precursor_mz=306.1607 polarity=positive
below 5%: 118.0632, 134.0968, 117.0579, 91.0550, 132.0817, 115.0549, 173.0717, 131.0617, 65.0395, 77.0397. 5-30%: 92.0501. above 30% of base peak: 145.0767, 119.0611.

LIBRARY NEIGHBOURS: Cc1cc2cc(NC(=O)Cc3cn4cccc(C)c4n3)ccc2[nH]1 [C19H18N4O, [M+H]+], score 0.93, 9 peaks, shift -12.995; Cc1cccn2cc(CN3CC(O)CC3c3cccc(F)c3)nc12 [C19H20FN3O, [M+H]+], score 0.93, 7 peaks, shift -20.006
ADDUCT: [M+H]+
NEUTRAL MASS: 305.1528
FORMULA: C19H19N3O
RDBE: 12
SMILES: Cc1ccc2c(c1)N(C(=O)Cc1cn3cccc(C)c3n1)CC2
NAME: 1-(6-methyl-2,3-dihydro-1H-indol-1-yl)-2-{8-methylimidazo[1,2-a]pyridin-2-yl}ethan-1-one
INSTRUMENT: Bruker timsTOF Pro 2
COLLISION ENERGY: 60 eV
CCS: 177.1
